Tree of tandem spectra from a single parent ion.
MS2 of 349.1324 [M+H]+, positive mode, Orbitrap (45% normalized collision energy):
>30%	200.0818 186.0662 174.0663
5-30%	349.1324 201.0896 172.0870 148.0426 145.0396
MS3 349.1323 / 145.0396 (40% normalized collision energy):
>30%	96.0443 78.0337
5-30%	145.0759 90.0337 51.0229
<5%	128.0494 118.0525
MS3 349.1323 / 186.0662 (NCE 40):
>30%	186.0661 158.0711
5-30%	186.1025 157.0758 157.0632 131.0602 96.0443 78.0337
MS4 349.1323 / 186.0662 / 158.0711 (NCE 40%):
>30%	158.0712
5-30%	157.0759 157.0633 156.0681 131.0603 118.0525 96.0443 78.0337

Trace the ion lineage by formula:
C16H21N4O3S+, minus C8H16N2O2S gives C8H5N2O+
C16H21N4O3S+, minus C6H13NO2S gives C10H8N3O+, minus CO gives C9H8N3+
Question: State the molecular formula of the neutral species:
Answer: C16H20N4O3S
Question: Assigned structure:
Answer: CN(CC1CN(c2cc(=O)n3ccccc3n2)C1)S(=O)(=O)C1CC1
Question: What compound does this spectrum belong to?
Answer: N-methyl-N-[(1-{4-oxo-4H-pyrido[1,2-a]pyrimidin-2-yl}azetidin-3-yl)methyl]cyclopropanesulfonamide
